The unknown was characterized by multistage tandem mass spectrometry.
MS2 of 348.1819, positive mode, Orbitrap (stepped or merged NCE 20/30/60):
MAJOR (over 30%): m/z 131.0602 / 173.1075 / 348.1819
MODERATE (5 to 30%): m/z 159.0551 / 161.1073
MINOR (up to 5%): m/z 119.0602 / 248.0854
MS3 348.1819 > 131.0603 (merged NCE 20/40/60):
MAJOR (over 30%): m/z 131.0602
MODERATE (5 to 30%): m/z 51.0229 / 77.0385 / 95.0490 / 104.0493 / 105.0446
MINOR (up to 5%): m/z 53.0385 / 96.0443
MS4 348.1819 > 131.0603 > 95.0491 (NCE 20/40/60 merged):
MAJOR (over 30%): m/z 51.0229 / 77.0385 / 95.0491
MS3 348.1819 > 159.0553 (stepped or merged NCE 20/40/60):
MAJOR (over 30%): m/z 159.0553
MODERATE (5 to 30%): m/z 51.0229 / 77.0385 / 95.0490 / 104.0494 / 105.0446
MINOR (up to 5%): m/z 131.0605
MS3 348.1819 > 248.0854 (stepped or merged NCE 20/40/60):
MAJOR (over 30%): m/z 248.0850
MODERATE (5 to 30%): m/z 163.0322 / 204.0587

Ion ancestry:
C20H22N5O+ -(C12H15N3O)-> C8H7N2+
C20H22N5O+ -(C11H15N3)-> C9H7N2O+
Q: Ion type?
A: [M+H]+
Q: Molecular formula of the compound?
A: C20H21N5O
Q: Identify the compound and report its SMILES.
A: Cn1nc(C(=O)NCc2ccc3c(c2)ncn3C(C)C)c2ccccc21
Q: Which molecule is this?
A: 1-METHYL-N-{[1-(PROPAN-2-YL)-1H-1,3-BENZODIAZOL-5-YL]METHYL}-1H-INDAZOLE-3-CARBOXAMIDE
